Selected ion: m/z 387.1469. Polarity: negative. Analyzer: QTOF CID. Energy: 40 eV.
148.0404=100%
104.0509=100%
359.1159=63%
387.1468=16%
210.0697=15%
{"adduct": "[M-H]-", "candidate_formulas": "C17H23F3N4OS (-0.7 ppm), C22H20N4O3 (+1.6 ppm), C19H27ClF2N2S (-2.5 ppm), C11H26ClFN8O2S (-7.8 ppm), C18H16N10O (+8.6 ppm); 116 CHNOPSFCl formulas within 10 ppm", "formula": "C22H20N4O3", "precursor_ion": "C22H19N4O3-", "neutral_losses": "C2H4 (ethylene) to 359.1159", "rdbe": "15", "smiles": "c1cccc(-n2nc(C3CCC3)cc2NC(=O)c2cccc3c2oc(=O)n3C)c1"}
